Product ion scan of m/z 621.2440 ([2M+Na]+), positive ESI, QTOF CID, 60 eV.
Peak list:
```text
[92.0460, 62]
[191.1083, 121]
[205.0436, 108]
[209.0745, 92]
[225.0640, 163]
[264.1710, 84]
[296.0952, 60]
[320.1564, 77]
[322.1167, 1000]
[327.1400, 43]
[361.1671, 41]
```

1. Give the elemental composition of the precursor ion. C32H34N6NaO6+
2. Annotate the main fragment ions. 322.1167 C16H17N3NaO3+
3. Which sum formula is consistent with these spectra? C16H17N3O3
4. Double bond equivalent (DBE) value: 10
5. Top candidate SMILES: c1(-n2ccc(C)n2)cccc(C(=O)N2CCCC2C(=O)O)c1
6. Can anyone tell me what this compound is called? 1-[3-(3-methyl-1H-pyrazol-1-yl)benzoyl]pyrrolidine-2-carboxylic acid
